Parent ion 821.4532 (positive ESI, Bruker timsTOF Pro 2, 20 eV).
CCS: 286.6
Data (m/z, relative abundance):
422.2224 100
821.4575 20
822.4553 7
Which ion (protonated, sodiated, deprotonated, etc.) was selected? [2M+Na]+
Formula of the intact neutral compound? C23H30FN3O2
